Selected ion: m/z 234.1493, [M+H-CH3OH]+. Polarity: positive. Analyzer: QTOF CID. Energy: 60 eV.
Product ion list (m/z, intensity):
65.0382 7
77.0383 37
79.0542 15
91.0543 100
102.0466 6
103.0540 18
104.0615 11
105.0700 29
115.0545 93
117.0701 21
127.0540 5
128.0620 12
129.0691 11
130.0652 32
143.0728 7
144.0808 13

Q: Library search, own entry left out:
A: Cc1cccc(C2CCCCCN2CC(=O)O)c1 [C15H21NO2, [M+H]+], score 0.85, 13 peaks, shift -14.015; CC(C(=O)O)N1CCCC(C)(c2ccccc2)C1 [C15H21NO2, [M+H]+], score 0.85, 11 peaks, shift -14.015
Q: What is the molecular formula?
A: C15H23NO3
Q: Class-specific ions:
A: 91.0543 = benzyl/tropylium; 77.0383 = phenyl
Q: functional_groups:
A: methoxy; tertiary amine; benzene ring; morpholine
Q: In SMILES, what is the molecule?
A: COC(CN1CCOC(c2ccccc2C)C1)OC
